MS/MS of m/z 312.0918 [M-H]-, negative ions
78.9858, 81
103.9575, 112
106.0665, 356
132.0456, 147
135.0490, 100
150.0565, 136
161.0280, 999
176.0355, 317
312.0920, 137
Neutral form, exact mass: 313.0984. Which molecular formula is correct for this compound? C14H19NO5S. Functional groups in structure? carboxylic acid, amide, sulfone, benzene ring. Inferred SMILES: Cc1cc(NC(=O)CS(=O)(=O)C(C)(C)C)ccc1C(=O)O. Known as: 2-methyl-4-[2-(2-methylpropane-2-sulfonyl)acetamido]benzoic acid. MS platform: Bruker timsTOF Pro 2. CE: stepped 20/40/60 eV. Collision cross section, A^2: 173.8.
